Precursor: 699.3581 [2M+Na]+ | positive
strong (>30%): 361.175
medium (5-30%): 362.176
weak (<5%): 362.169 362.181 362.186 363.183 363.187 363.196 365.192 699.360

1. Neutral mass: 338.1855
2. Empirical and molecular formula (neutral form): C18H22N6O
3. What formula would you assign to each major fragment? 361.175 C18H22N6NaO+
4. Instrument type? Bruker timsTOF Pro 2
5. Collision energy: 20 eV
